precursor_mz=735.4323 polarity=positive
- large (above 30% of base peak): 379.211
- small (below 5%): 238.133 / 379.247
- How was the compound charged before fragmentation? [2M+Na]+
- Anyone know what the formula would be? C20H28N4O2
- Main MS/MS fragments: 379.211 C20H28N4NaO2+; 238.133 C15H16N3+
- Substructure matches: amide; alcohol; tertiary amine; benzene ring; pyrrolidine; pyrazole
- Which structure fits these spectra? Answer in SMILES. CC(C)(C)c1cc(NC(=O)CN2CCCC2CO)n(-c2ccccc2)n1
- Assigned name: N-(3-tert-butyl-1-phenyl-1H-pyrazol-5-yl)-2-[(2R)-2-(hydroxymethyl)pyrrolidin-1-yl]acetamide
- Instrument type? Bruker timsTOF Pro 2
- Collision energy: 60 eV
- CCS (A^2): 280.1
